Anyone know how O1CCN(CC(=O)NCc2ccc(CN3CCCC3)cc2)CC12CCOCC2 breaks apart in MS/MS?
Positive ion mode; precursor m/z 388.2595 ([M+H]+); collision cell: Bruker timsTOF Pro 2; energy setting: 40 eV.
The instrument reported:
170.118 100
317.186 58
203.118 53
160.076 26
119.073 20
118.065 19
105.070 18
221.129 16
120.081 15
97.065 12
174.128 11
168.102 9
Collision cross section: 187.9
